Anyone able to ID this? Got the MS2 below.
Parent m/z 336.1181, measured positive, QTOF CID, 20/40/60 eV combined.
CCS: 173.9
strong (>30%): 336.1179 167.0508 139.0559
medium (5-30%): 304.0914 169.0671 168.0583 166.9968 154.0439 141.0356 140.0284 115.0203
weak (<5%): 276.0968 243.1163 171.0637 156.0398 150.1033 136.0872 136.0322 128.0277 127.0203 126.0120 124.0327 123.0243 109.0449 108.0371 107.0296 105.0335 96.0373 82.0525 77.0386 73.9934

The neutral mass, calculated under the [M+H]+ assumption, is 336.1181 - 1.0073 = 335.1108 Da.
68 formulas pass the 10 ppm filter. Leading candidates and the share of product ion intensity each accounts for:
C16H18FN3O2S +1.3 ppm, 100%
C13H19F2N3O3S -2.1 ppm, 100%
C9H15F2N9OS +5.9 ppm, 100%
Fragment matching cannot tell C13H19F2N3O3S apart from C16H18FN3O2S; the correct formula is C16H18FN3O2S (+1.3 ppm, RDBE 9).
Given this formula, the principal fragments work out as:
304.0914 C15H15FN3OS+, loss of methanol (CH4O)
168.0583 C7H10N3S+, loss of C9H9FO2
167.0508 C9H8FO2+, loss of C7H11N3S
154.0439 C6H8N3S+, loss of C10H11FO2
139.0559 C8H8FO+, loss of C8H11N3OS
Suggested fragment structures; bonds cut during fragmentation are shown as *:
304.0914 *C(=O)c1ccc(CSc2nnc3n2CCCCC3)cc1F
168.0583 *Sc1nnc2n1CCCCC2
167.0508 *Cc1ccc(C(=O)OC)c(F)c1
139.0559 *Cc1ccc(C(*)=O)c(F)c1
Conclusion: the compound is COC(=O)c1ccc(CSc2nnc3n2CCCCC3)cc1F, formula C16H18FN3O2S.
